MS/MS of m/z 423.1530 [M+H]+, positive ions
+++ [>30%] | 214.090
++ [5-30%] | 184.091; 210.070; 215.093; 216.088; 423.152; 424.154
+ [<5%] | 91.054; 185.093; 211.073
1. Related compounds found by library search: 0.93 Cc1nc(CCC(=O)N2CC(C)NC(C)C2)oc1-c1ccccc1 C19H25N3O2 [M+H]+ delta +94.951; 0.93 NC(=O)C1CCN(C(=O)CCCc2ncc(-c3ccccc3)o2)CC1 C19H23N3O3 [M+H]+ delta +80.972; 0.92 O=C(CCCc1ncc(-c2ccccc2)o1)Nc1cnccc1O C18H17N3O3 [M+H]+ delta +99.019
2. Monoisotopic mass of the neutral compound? 422.1446
3. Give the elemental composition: C19H26N4O3S2
4. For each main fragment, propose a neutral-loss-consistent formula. 214.090 C10H16NO2S+; 210.070 C9H12N3OS+; 184.091 C8H14N3S+
5. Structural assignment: O=S(=O)(CCCNC(=O)Nc1nnc(C2CCCCC2)s1)Cc1ccccc1
6. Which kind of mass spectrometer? Bruker timsTOF Pro 2
7. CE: 20 eV
8. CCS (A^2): 202.6
